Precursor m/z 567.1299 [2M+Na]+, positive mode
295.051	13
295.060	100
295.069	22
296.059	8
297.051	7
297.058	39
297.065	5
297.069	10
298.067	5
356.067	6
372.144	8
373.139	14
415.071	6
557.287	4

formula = C15H13ClN2O
fragments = 295.060 C15H13ClN2NaO+
instrument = Bruker timsTOF Pro 2
collision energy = 20 eV
ccs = 221.7
